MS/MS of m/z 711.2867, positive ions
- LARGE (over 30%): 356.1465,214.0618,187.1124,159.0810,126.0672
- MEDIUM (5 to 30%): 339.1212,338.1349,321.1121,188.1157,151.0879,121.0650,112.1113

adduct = [2M+H]+
neutral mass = 355.1393
formula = C16H17N7O3
precursor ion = C32H35N14O6+
smiles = NC(=O)c1cc(C(=O)NCCCc2nc(=O)[nH][nH]2)nn1-c1ccccc1
instrument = Bruker timsTOF Pro 2
collision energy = 60 eV
ccs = 257.8
